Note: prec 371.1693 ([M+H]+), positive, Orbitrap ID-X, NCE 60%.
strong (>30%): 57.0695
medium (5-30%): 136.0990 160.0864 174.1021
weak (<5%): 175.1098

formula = C17H21F3N4O2
fragments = 175.1098 C10H13N3+; 174.1021 C10H12N3+; 136.0990 C8H12N2+; 57.0695 C4H9+
smiles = CN(C)c1ccc(NC(=O)C(C)(C)C)c(Cc2nnc(C(F)(F)F)o2)c1
